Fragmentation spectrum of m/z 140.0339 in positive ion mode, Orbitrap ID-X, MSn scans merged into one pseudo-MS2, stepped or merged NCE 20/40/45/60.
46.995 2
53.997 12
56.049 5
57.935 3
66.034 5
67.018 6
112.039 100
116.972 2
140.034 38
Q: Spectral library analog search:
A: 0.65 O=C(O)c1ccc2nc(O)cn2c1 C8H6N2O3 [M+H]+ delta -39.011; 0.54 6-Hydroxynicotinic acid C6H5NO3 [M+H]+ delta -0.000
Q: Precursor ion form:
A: [M+H]+
Q: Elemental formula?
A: C6H5NO3
Q: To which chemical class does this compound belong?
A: Pyridines and derivatives / Pyridinecarboxylic acids and derivatives
Q: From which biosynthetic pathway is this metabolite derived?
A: Amino acids and Peptides; Small peptides; Aminoacids
Q: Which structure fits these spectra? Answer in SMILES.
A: O=C(O)c1ncccc1O
Q: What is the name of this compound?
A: 3-HYDROXYPICOLINIC ACID
